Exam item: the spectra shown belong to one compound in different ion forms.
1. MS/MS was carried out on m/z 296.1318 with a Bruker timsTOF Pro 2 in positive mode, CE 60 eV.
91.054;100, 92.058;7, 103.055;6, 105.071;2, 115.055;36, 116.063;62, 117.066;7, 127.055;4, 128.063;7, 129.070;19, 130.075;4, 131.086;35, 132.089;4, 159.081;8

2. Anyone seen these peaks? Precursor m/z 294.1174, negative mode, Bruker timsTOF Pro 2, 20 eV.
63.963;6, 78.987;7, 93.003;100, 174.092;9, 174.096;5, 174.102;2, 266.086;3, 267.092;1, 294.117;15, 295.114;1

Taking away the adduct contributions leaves 295.1245 from 296.1318 as [M+H]+, 295.1247 from 294.1174 as [M-H]-.
FORMULA	C15H21NO3S
FRAGMENTS	from the [M-H]- precursor, 174.092 C11H12NO-; 93.003 C2H5O2S-; 78.987 CH3O2S-; 63.963 O2S-
SMILES	c1cc(C)c2c(c1C(=O)NCCS(=O)(=O)CC)CCC2
